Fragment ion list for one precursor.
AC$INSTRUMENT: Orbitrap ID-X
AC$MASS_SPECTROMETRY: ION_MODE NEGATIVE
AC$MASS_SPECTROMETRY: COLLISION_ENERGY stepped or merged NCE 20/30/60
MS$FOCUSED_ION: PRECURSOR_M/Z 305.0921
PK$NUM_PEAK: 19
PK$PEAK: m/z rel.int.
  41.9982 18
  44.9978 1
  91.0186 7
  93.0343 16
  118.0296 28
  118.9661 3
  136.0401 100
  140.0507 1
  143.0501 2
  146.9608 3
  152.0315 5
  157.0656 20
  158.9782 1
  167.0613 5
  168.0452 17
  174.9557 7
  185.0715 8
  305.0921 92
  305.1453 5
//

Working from [M-H]-: M = 305.0921 + 1.0073 = 306.0994 Da.
Q: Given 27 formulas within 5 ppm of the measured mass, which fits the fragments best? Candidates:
C12H15N6O2P -0.1 ppm, 92%
C11H11FN8O2 +1.6 ppm, 92%
C8H12F2N8O3 -2.2 ppm, 94%
C18H14N2O3 -3.5 ppm, 92%
C9H16FN6O3P -3.8 ppm, 92%
Equal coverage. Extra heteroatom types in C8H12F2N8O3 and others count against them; C18H14N2O3 stands (-3.5 ppm, RDBE 13).
Main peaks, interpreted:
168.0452 C11H6NO-, loss of C7H7NO2
136.0401 C7H6NO2-, loss of C11H7NO
118.0296 C7H4NO-, loss of C11H9NO2
93.0343 C6H5O-, loss of C12H8N2O2
41.9982 CNO-, loss of C17H13NO2; cyanate
Putative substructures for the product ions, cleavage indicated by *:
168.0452 *N=Cc1c(O)ccc2ccccc12
136.0401 *NC(=O)c1ccccc1O
118.0296 *NC(=O)c1ccccc1*
93.0343 *c1ccccc1O
The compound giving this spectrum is HNASH, C18H14N2O3, SMILES c1cc2ccccc2c(C=NNC(=O)c2ccccc2O)c1O.
Chemical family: Naphthalenes / Naphthols and derivatives
